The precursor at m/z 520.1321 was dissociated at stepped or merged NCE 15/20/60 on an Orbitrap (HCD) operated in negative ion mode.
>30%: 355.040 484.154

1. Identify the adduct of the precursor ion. [M+Cl]-
2. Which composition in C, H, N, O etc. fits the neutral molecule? C24H25ClFN5O3
3. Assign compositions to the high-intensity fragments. 484.154 C24H24ClFN5O3-, 355.040 C17H9ClFN4O2-
4. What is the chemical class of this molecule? Benzodiazines
5. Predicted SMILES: C=CC(=O)Nc1cc2c(Nc3ccc(F)c(Cl)c3)ncnc2cc1OCCCN1CCOCC1
6. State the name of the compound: Canertinib
